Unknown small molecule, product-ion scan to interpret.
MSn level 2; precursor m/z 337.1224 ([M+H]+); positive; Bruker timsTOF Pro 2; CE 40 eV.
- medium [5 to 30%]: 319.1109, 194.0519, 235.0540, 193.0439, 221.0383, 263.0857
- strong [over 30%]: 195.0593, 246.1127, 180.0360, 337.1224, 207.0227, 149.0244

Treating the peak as [M+H]+ leaves a neutral of 337.1224 - 1.0073 = 336.1151 Da.
Candidates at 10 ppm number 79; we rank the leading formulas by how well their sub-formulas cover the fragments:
C16H20N2O4S +2.2 ppm, 100%
C14H22FO6P +3.9 ppm, 100%
C12H24F3O3PS +4.6 ppm, 100%
C14H14F2N6O2 +1.5 ppm, 97%
Candidates C16H20N2O4S and C14H22FO6P explain the spectrum equally; C16H20N2O4S is correct (+2.2 ppm, RDBE 8).
Going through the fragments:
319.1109 C16H19N2O3S+, loss of water (H2O)
235.0540 C11H11N2O2S+, loss of C5H10O2
207.0227 C9H7N2O2S+, loss of C7H14O2
195.0593 C9H11N2OS+, loss of C7H10O3
194.0519 C9H10N2OS+, loss of C7H11O3
193.0439 C9H9N2OS+, loss of C7H12O3
180.0360 C8H8N2OS+, loss of C8H13O3
Here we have 4-[(5-methoxy-2-methyl-1,3-benzothiazol-6-yl)carbamoyl]-3,3-dimethylbutanoic acid, C16H20N2O4S, whose SMILES is n1c(C)sc2cc(NC(=O)CC(C)(C)CC(=O)O)c(OC)cc12.
